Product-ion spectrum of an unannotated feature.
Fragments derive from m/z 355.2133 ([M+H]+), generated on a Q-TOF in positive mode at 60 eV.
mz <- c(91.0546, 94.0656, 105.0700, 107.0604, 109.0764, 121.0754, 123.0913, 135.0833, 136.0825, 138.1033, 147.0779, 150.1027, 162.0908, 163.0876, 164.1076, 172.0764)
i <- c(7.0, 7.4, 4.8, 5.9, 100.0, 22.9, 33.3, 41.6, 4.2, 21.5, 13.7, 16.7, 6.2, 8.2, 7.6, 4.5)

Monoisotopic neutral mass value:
354.2056
What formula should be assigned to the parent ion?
C20H27N4O2+
Q: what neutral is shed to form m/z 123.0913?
C13H16N2O2
State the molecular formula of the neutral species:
C20H26N4O2
What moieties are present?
amide; methoxy; secondary amine; benzene ring; pyrrolidine; pyrazole
Assigned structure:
COc1ccc2c(c1)CN(C(=O)C1CNCC1c1cnn(C)c1C)CC2
